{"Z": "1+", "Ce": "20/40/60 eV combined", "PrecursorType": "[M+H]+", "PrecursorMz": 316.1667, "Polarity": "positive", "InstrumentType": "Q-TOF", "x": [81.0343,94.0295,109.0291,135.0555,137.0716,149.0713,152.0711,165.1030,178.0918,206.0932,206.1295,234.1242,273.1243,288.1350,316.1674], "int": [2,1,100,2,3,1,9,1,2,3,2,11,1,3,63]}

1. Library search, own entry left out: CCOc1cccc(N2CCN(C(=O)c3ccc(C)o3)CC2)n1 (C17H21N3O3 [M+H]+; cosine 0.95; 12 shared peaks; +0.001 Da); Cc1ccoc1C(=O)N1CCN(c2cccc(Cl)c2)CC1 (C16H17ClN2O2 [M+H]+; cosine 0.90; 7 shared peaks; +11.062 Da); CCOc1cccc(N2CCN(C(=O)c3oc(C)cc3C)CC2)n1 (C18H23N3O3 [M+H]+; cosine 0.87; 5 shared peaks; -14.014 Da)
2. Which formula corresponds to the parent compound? C17H21N3O3
3. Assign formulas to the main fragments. 234.1242 C12H16N3O2+, 152.0711 C8H10NO2+, 109.0291 C6H5O2+
4. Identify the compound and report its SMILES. N1(C(=O)c2occc2C)CCN(c2cccc(OCC)n2)CC1
